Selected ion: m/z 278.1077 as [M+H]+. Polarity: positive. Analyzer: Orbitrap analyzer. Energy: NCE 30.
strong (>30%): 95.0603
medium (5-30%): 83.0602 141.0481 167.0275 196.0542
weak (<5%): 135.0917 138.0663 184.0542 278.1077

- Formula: C12H15N5OS
- What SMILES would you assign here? C(=O)(NCc1ccnn1C)c1cnc(NC2CC2)s1
